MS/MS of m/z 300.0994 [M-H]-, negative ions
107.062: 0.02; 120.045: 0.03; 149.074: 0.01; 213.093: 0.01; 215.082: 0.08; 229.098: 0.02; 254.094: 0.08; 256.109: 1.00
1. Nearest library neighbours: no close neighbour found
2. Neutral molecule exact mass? 301.1063
3. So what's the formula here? C15H15N3O4
4. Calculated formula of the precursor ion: C15H14N3O4-
5. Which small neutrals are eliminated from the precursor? CO2 (carbon dioxide) to 256.109; CH2O2 (formic acid (or H2O + CO)) to 254.094
6. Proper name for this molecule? 5-[6-(methylamino)pyridine-3-carbonyl]-4H,5H,6H,7H-furo[3,2-c]pyridine-4-carboxylic acid
7. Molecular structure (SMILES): C1(C(=O)O)c2ccoc2CCN1C(=O)c1ccc(NC)nc1
8. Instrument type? Bruker timsTOF Pro 2
9. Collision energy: 20 eV
10. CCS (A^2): 183.4
